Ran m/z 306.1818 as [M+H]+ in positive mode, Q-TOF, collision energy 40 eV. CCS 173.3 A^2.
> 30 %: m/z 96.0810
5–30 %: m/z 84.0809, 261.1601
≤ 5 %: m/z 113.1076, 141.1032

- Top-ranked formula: C16H23N3O3
- What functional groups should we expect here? amide; tertiary amine; benzene ring; piperidine
- What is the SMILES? NC(=O)C1CCCCN1CC(=O)NCCOc1ccccc1
